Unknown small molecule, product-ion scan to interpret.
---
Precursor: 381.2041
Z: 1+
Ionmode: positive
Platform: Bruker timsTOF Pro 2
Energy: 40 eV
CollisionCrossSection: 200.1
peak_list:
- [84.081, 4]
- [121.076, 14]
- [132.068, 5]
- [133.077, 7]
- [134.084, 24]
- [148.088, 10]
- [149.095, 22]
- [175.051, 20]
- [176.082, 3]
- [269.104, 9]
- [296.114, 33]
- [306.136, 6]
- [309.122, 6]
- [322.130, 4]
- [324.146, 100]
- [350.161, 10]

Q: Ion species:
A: [M+H]+
Q: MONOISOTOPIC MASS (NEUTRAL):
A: 380.1961
Q: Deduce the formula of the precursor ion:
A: C20H25N6O2+
Q: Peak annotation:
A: 350.161 C19H20N5O2+, 324.146 C17H18N5O2+, 296.114 C15H14N5O2+, 269.104 C14H13N4O2+, 175.051 C9H7N2O2+, 148.088 C8H10N3+, 134.084 C8H10N2+, 121.076 C7H9N2+
Q: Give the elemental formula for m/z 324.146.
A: C17H18N5O2+
Q: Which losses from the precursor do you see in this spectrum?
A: CH5N (methylamine) to 350.161
Q: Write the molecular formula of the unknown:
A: C20H24N6O2
Q: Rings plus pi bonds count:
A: 12
Q: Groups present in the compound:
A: amide, tertiary amine, pyridine, piperazine
Q: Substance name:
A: 3-ethyl-N-{[2-(4-methylpiperazin-1-yl)pyridin-4-yl]methyl}-[1,2]oxazolo[5,4-b]pyridine-5-carboxamide
Q: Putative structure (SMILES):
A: CCc1noc2ncc(C(=O)NCc3ccnc(N4CCN(C)CC4)c3)cc12
